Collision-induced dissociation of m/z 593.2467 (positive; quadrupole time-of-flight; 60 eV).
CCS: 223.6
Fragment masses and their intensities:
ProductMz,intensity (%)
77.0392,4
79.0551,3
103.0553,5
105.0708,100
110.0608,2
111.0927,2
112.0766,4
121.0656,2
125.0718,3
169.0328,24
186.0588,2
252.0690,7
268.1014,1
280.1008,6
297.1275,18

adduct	[2M+H]+
neutral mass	296.1195
precursor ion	C28H41N4O6S2+
diagnostic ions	77.0392 = phenyl
formula	C14H20N2O3S
rdbe	6
groups	lactam; sulfonamide; benzene ring
smiles	CCc1ccccc1S(=O)(=O)NC1CCNC(=O)CC1
